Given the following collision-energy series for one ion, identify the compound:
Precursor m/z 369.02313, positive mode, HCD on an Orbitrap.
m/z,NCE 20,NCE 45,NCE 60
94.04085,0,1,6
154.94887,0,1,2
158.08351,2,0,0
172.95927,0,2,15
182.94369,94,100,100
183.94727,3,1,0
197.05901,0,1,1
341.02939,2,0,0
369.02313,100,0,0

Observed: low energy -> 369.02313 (C18H14BrN2O2+) base peak; high energy -> 182.94369 (C7H4BrO+) base peak.
{"adduct": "[M+H]+", "fragments": "182.94369 C7H4BrO+", "formula": "C18H13BrN2O2", "smiles": "O=C(c1ccc(Br)cc1)N1CCc2cc(-c3ccno3)ccc21", "name": "1-(4-BROMOBENZOYL)-5-(1,2-OXAZOL-5-YL)-2,3-DIHYDRO-1H-INDOLE"}
